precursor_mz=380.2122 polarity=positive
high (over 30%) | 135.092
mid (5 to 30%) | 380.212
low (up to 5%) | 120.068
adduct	[M+H]+
formula	C18H29N5O2S
smiles	Cc1nn(CC(C)C)c(C)c1S(=O)(=O)N(C)Cc1cn2c(n1)CCCC2
instrument	Bruker timsTOF Pro 2
collision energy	20/40/60 eV combined
ccs	197.3
